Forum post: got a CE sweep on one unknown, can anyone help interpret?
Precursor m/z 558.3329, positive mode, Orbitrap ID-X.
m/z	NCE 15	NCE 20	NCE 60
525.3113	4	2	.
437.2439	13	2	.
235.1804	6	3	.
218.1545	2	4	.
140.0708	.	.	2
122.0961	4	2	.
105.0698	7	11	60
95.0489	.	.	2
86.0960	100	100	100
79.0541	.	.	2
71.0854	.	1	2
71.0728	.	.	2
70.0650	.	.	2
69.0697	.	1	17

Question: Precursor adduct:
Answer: [M+H]+
Question: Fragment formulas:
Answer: 437.2439 C26H33N2O4+; 105.0698 C8H9+; 86.0960 C5H12N+; 69.0697 C5H9+
Question: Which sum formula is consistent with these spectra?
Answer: C34H43N3O4
Question: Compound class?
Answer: Organic acids and derivatives > Carboxylic acids and derivatives > Amino acids, peptides, and analogues
Question: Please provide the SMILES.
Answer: Cc1cc(CCCC(CC(=O)NO)C(=O)NC(C(=O)NC(C)c2ccccc2)C(C)(C)C)ccc1-c1ccccc1
